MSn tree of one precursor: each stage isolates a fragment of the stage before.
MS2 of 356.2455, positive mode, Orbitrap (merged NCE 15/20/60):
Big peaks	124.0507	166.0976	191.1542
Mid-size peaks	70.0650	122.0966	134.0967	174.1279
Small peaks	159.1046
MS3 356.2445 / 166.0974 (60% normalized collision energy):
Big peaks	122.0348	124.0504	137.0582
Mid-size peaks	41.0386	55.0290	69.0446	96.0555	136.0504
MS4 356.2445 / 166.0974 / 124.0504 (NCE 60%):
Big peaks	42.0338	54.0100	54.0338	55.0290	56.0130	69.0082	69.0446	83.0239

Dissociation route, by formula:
C20H30N5O+, minus C12H18N2 gives C8H12N3O+, minus C3H6 gives C5H6N3O+
Adduct	[M+H]+
Formula	C20H29N5O
Smiles	CCCc1cc(NC(=O)N2Cc3ccccc3N(C)CC2CC)n(C)n1
